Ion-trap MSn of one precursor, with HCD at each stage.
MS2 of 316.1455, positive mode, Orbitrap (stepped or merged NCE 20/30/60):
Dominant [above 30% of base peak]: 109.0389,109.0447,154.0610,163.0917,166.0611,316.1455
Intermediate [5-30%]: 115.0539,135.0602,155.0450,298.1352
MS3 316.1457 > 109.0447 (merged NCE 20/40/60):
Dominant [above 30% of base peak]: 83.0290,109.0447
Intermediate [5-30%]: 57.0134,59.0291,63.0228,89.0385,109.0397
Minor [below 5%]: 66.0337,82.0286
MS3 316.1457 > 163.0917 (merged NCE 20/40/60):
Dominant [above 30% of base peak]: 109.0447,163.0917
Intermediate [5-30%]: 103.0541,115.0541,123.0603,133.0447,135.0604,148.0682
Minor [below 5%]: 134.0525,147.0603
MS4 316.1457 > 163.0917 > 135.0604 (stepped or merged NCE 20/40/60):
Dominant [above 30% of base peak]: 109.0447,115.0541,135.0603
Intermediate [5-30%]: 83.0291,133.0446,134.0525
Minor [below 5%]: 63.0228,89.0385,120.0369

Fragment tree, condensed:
C17H19FN3O2+ -(C10H13N3O2)-> C7H6F+
C17H19FN3O2+ -(C6H7N3O2)-> C11H12F+ -(C2H4)-> C9H8F+
Adduct: [M+H]+
Formula: C17H18FN3O2
Smiles: COc1nccc(C(=O)N2CCCC2Cc2cccc(F)c2)n1
